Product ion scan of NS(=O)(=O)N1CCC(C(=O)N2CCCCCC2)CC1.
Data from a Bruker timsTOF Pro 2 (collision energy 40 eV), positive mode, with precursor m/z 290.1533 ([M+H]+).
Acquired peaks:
- abundant: 82.065,100.112
- less abundant: 80.050,84.081,163.054,209.166,245.133,273.128
- low abundance: 98.097,109.007,146.027,162.059,191.049,191.085
